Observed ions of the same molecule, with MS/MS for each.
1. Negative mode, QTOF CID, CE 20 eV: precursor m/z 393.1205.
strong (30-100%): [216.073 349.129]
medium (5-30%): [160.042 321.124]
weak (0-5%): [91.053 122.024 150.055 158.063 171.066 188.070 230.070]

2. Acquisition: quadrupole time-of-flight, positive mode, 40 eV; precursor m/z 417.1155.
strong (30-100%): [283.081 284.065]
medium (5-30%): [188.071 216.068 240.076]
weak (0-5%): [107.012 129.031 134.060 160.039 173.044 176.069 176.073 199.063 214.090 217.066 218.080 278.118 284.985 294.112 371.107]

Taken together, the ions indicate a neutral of 394.1278 from 393.1205 as [M-H]-; 394.1263 from 417.1155 as [M+Na]+.
Formula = C20H18N4O5
Fragments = from the [M-H]- precursor, 349.129 C19H17N4O3-, 160.042 C9H6NO2-, 150.055 C8H8NO2-
Smiles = Cc1c(C(=O)NC(C(=O)O)c2ccccc2)nnn1-c1ccc2c(c1)OCCO2
